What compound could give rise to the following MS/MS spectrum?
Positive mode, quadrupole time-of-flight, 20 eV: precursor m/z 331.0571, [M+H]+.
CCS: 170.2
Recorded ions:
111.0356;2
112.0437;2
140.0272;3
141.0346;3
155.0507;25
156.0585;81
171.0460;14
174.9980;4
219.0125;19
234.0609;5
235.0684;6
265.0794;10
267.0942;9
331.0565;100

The [M+H]+ assignment implies a neutral mass of 331.0571 - 1.0073 = 330.0498 Da.
108 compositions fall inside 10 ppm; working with C13H12F2N2O4S (+3.8 ppm; RDBE 8).
MS2 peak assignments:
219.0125 C8H8FO4S+, loss of C5H5FN2
156.0585 C8H9FO2+, loss of C5H4FN2O2S
155.0507 C8H8FO2+, loss of C5H5FN2O2S
Give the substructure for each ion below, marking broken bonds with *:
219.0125 *S(=O)(=O)c1cc(OC)c(OC)cc1F
156.0585 *c1cc(OC)c(OC)cc1F
155.0507 *c1cc(OC)c(OC)cc1F
Solution: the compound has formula C13H12F2N2O4S and SMILES COc1cc(F)c(S(=O)(=O)Nc2ccc(F)cn2)cc1OC.
